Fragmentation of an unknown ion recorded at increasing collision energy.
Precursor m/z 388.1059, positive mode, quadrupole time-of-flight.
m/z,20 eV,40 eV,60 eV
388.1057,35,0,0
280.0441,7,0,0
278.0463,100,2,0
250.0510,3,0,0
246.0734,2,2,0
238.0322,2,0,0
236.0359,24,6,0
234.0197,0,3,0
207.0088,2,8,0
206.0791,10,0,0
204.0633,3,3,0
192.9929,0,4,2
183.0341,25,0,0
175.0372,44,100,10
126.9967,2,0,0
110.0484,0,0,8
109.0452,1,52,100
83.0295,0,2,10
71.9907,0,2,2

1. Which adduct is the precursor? [M+H]+
2. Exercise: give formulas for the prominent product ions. 278.0463 C11H11F3NO2S+, 206.0791 C9H11F3NO+, 183.0341 C6H7N4OS+, 175.0372 C8H6F3O+
3. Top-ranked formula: C15H16F3N5O2S
4. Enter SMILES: CN(Cc1ccccc1OC(F)(F)F)C(=O)CSc1nnnn1C1CC1
